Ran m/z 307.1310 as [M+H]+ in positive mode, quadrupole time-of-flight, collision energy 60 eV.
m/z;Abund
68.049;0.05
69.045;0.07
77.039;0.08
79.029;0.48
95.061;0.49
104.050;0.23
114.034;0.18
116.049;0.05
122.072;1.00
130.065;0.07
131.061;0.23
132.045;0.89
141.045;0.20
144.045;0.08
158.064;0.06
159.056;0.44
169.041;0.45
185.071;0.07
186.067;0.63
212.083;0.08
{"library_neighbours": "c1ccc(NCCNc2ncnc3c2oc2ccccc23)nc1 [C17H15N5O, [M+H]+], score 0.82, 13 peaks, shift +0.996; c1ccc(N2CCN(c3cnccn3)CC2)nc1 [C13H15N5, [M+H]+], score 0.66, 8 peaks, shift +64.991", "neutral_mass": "306.1229", "formula": "C16H14N6O", "diagnostic_ions": "77.039 = phenyl", "groups": "benzene ring, furan, pyrimidine", "smiles": "c1ccc2c(c1)oc1c(NCCNc3cnccn3)ncnc12"}
